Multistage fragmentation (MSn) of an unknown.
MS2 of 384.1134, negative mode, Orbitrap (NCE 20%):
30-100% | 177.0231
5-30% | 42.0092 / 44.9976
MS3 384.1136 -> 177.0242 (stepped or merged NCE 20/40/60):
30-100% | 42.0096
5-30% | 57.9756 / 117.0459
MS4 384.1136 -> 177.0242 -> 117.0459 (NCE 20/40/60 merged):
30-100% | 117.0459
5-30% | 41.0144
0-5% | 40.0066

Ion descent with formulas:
C18H18N5O3S- -(C11H13NO3)-> C7H5N4S- -(N2S)-> C7H5N2-
adduct: [M+HCOO]-
formula: C17H17N5OS
smiles: c1ccc(-n2nnnc2SCCC(=O)Nc2cccc(C)c2)cc1
name: N-(3-methylphenyl)-3-[(1-phenyl-1H-tetraazol-5-yl)sulfanyl]propanamide
